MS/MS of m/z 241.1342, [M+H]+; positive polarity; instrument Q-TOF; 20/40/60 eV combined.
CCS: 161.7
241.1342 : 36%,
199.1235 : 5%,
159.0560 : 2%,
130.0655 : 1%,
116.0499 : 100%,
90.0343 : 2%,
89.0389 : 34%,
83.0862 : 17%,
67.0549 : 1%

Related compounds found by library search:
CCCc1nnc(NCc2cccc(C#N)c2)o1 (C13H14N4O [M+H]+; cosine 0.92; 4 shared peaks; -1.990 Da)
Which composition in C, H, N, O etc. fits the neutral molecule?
C15H16N2O
Which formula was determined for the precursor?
C15H17N2O+
Annotated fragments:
199.1235 C13H15N2+, 116.0499 C8H6N+, 89.0389 C7H5+, 83.0862 C6H11+
Total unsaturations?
9
Which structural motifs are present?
amide; nitrile; benzene ring
Q: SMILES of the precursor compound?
N#Cc1cccc(CNC(=O)CC2C=CCC2)c1
